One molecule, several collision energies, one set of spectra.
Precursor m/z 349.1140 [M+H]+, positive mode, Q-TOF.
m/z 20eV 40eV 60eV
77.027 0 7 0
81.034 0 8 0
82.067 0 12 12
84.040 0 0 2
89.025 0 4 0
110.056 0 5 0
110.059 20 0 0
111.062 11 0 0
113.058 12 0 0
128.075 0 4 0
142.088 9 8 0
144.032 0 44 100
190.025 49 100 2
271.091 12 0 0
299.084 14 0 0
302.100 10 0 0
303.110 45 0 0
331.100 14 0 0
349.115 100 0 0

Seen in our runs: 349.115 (C15H17N4O6+) tops the low-energy scan, 144.032 (C8H4N2O+) tops the high-energy scan.
Q: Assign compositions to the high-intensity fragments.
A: 331.100 C15H15N4O5+, 303.110 C14H15N4O4+, 190.025 C8H4N3O3+, 144.032 C8H4N2O+, 113.058 C6H9O2+, 110.059 C6H8NO+, 82.067 C5H8N+
Q: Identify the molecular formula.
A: C15H16N4O6
Q: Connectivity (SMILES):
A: COCC1(C(=O)O)CCN(C(=O)c2n[nH]c3ccc([N+](=O)[O-])cc23)C1
Q: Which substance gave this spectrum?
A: 3-(methoxymethyl)-1-(5-nitro-1H-indazole-3-carbonyl)pyrrolidine-3-carboxylic acid
